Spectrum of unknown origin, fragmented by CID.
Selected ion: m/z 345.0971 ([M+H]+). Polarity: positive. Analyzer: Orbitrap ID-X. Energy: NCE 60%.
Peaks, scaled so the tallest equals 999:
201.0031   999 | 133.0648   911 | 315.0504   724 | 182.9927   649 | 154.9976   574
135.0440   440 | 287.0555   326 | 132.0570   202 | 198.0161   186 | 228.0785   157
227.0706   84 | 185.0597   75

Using [M+H]+, the arithmetic 345.0971 - 1.0073 gives 344.0898 Da for M.
Of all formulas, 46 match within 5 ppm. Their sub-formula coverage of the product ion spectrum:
C13H13N8O2P -0.2 ppm, 95%
C18H16O7 +0.6 ppm, 100%
C16H18F2O4S +1.3 ppm, 98%
C15H17FO8 -2.7 ppm, 88%
Most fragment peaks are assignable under C18H16O7, so it is kept (+0.6 ppm, RDBE 11).
Annotated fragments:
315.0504 C16H11O7+, loss of C2H6
287.0555 C15H11O6+, loss of C3H6O
NP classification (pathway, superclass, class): Shikimates and Phenylpropanoids / Flavonoids
Isolated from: Mentha x piperita, Limnophila geoffrayi, Ocimum americanum, Helianthus annuus, among others
Answer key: Nevadensin (C18H16O7); SMILES COc1ccc(-c2cc(=O)c3c(O)c(OC)c(O)c(OC)c3o2)cc1
